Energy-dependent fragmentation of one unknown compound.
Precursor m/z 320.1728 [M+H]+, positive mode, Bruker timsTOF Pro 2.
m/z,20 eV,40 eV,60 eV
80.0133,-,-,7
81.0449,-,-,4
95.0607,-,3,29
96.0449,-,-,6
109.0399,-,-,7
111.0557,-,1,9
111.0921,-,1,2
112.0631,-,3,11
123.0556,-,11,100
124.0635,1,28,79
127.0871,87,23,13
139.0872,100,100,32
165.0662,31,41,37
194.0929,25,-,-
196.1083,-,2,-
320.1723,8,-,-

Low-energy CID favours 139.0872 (C7H11N2O+), whereas high-energy CID favours 123.0556 (C6H7N2O+).
1. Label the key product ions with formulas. 194.0929 C9H12N3O2+; 165.0662 C8H9N2O2+; 139.0872 C7H11N2O+; 127.0871 C6H11N2O+; 123.0556 C6H7N2O+; 95.0607 C5H7N2+
2. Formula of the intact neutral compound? C15H21N5O3
3. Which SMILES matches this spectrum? COc1c(CNC(=O)c2nn3c(c2C)OCCC3)c(C)nn1C
